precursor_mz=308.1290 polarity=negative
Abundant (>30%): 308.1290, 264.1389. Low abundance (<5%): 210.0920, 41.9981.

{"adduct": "[M-H]-", "neutral_mass": "309.1365", "candidate_formulas": "C19H19NO3 (-0.7 ppm), C11H23N3O5S (+1.4 ppm), C14H20ClN5O (+2.1 ppm), C13H20N5O2P (+2.6 ppm), C14H22F3NOS (-3.7 ppm); 18 CHNOPSFCl formulas within 5 ppm", "formula": "C19H19NO3", "neutral_losses": "CO2 (carbon dioxide) to 264.1389", "smiles": "O=C(O)C1CCN(C(=O)C2CC2c2ccc3ccccc3c2)C1", "instrument": "Orbitrap ID-X", "collision_energy": "NCE 20%"}
